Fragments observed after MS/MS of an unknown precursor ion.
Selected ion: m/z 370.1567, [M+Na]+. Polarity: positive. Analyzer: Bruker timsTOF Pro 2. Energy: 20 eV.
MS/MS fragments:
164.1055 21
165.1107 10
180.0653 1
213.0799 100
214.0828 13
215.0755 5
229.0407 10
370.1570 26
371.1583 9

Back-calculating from [M+Na]+, 370.1567 - 22.9892 yields a neutral mass of 347.1675 Da.
Accurate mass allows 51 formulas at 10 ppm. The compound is C18H25N3O2S (+2.1 ppm, 8 rings plus double bonds).
My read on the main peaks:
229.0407 C10H10N2NaOS+, loss of C8H15NO
215.0755 C13H13NS+, loss of C5H12N2NaO2
213.0799 C8H16NNaO2S+, loss of C10H9N2
164.1055 C8H15NNaO+, loss of C10H10N2OS
Product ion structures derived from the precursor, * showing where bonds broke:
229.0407 *S(=O)Cc1ccc(-n2cccn2)cc1
213.0799 *S(=O)C(C)C(=O)NC(C)(C)CC
164.1055 *C(C)C(=O)NC(C)(C)CC
The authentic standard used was N-(2-methylbutan-2-yl)-2-{[4-(1H-pyrazol-1-yl)phenyl]methanesulfinyl}propanamide, C18H25N3O2S, SMILES CC(C(=O)NC(C)(C)CC)S(=O)Cc1ccc(-n2cccn2)cc1.
